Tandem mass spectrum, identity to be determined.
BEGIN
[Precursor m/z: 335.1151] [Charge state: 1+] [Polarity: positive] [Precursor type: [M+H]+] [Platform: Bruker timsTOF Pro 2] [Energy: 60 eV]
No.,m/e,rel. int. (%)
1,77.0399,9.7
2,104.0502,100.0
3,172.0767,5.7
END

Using [M+H]+, the arithmetic 335.1151 - 1.0073 gives 334.1078 Da for M.
Tolerance 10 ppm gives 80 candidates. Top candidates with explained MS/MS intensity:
C15H15FN4O4 +0.3 ppm, 100%
C16H19N2O4P -1.3 ppm, 100%
C18H14N4O3 +3.7 ppm, 100%
Coverage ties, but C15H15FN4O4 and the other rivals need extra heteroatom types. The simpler C18H14N4O3 is right (+3.7 ppm; RDBE 14).
Fragment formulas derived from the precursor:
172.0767 C11H10NO+, loss of C7H5N3O2
77.0399 C6H5+, loss of C12H10N4O3; phenyl
Fragment-to-structure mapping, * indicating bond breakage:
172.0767 *Cc1nc(-c2ccccc2)oc1C
77.0399 *c1ccccc1
Everything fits Cc1oc(-c2ccccc2)nc1Cn1c(-c2ccccn2)noc1=O, a C18H14N4O3 molecule.
